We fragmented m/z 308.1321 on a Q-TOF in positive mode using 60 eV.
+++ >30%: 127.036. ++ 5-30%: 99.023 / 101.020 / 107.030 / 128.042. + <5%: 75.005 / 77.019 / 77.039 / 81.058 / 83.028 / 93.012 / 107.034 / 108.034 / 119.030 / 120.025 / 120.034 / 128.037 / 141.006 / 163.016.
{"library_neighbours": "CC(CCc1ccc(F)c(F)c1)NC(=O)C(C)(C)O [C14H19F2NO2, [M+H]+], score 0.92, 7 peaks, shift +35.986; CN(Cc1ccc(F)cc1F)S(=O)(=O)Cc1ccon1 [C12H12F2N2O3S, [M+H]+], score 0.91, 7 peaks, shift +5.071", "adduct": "[M+H-CH3OH]+", "formula": "C15H19F2N5O2", "fragments": "127.036 C7H5F2+", "smiles": "c1cc(F)c(Cn2nnnc2N2CCC(CO)(OC)CC2)cc1F"}
